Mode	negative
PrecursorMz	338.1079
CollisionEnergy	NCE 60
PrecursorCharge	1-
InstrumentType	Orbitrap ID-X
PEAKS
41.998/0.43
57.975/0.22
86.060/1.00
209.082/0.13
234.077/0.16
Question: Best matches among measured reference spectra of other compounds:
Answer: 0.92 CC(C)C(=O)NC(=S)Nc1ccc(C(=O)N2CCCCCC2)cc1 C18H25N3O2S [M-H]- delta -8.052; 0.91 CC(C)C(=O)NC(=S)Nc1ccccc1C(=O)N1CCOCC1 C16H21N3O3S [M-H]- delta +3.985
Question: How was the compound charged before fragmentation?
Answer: [M-H]-
Question: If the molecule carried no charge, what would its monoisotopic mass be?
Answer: 339.1154
Question: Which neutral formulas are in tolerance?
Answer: C17H17N5OS (-0.6 ppm), C17H23ClNO2P (-0.9 ppm), C9H21N7O3S2 (+1.3 ppm); 32 CHNOPSFCl formulas within 5 ppm
Question: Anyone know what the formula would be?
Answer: C17H17N5OS
Question: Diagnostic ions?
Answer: 41.998 = cyanate
Question: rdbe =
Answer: 12
Question: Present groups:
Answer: amide; aniline nitrogen; benzene ring
Question: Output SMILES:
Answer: S=C(NC(=O)CCC)Nc1ccc2nn(-c3ccccc3)nc2c1
